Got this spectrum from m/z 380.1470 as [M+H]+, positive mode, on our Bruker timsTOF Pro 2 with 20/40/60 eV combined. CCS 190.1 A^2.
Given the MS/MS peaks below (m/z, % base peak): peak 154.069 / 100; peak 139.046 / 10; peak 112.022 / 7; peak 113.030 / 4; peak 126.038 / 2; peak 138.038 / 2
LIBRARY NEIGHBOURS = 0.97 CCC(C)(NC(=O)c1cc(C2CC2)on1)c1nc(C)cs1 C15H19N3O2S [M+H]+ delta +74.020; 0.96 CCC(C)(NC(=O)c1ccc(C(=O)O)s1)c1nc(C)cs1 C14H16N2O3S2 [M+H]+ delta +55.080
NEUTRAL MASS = 379.1388
CANDIDATE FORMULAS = C18H25N3O2S2 (+2.4 ppm), C18H20ClF2N5 (+5.8 ppm), C15H27ClN3O4P (-8.0 ppm), C29H17N (+9.6 ppm); 103 CHNOPSFCl formulas within 10 ppm
FORMULA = C18H25N3O2S2
PRECURSOR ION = C18H26N3O2S2+
RDBE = 8
SMILES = CCC(C)(NS(=O)(=O)c1ccc2c(c1)N(C)CCC2)c1nc(C)cs1
